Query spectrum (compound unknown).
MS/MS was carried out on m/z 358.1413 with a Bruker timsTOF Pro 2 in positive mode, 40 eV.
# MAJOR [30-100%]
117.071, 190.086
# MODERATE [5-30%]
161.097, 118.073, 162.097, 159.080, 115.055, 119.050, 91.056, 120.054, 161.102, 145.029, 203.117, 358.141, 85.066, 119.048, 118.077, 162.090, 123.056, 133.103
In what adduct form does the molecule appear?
[M+Na]+
Which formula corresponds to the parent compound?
C21H21NO3
Structure, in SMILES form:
C1(N(C(=O)c2cccc(CC(=O)O)c2)C2CC2)CCc2ccccc21
